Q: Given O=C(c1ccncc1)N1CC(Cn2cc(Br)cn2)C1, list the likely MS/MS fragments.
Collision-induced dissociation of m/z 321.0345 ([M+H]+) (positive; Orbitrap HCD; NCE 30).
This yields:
80.0493 (4), 106.0286 (4), 135.0551 (100), 147.0915 (3), 175.0865 (21), 241.9924 (23), 321.0345 (21)
